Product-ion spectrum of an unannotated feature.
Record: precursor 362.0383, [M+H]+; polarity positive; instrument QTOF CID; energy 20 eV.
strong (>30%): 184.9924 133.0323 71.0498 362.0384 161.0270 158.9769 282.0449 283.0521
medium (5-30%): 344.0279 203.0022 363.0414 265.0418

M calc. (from [M+H]+): 362.0383 - 1.0073 = 361.0310 Da
Of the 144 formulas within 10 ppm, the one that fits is C15H17Cl2NO3S (+1.1 ppm, RDBE 7).
Peak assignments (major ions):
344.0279 C15H16Cl2NO2S+, loss of water (H2O)
282.0449 C14H14Cl2NO+, loss of CH4O2S
184.9924 C9H7Cl2+, loss of C6H11NO3S
161.0270 C6H9O3S+, loss of C9H9Cl2N
158.9769 C7H5Cl2+, loss of C8H13NO3S
133.0323 C5H9O2S+, loss of C10H9Cl2NO
Bond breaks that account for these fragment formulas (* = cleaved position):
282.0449 *C1(C(=O)NC2CC2c2ccc(Cl)cc2Cl)CCC1
184.9924 *C1CC1c1ccc(Cl)cc1Cl
161.0270 *C(=O)C1(S(C)(=O)=O)CCC1
158.9769 *C(*)c1ccc(Cl)cc1Cl
Record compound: N-[(1R,2S)-2-(2,4-dichlorophenyl)cyclopropyl]-1-methanesulfonylcyclobutane-1-carboxamide [C15H17Cl2NO3S] CS(=O)(=O)C1(C(=O)NC2CC2c2ccc(Cl)cc2Cl)CCC1
